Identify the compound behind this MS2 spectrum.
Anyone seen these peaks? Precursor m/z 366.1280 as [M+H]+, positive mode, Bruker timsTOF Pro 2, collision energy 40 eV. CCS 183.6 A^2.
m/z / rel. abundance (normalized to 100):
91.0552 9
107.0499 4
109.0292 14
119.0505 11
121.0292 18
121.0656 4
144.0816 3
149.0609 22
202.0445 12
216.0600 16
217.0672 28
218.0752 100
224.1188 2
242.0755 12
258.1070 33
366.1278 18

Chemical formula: C20H19N3O2S. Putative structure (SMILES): c1ccc(-n2c(SCC3COc4ccccc4O3)nnc2C2CC2)cc1. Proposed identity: 3-cyclopropyl-5-{[(2,3-dihydro-1,4-benzodioxin-2-yl)methyl]sulfanyl}-4-phenyl-4H-1,2,4-triazole.
